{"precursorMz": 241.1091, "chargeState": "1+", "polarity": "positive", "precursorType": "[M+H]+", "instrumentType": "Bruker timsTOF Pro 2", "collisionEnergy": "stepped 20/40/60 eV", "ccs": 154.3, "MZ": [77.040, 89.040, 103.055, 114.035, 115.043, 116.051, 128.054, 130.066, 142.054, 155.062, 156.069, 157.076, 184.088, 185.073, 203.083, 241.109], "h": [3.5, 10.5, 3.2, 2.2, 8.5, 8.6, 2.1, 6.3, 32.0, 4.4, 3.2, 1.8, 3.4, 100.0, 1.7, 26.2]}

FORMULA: C13H12N4O
GROUPS: benzene ring, pyrazole
SMILES: Cc1noc(-c2cc(C)n(-c3ccccc3)n2)n1
NAME: 3-methyl-5-(5-methyl-1-phenyl-1H-pyrazol-3-yl)-1,2,4-oxadiazole
